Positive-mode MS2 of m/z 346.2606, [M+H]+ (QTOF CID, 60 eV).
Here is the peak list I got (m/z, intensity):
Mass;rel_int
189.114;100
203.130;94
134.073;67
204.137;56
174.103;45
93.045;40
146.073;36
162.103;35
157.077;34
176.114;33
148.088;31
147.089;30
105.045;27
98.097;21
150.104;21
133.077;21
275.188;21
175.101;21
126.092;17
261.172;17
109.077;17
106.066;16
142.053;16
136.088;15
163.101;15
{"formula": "C19H31N5O", "smiles": "Cc1nc(C(=O)N2CCC(C)CC2)nc(N2CCC(N(C)C)C2)c1C"}
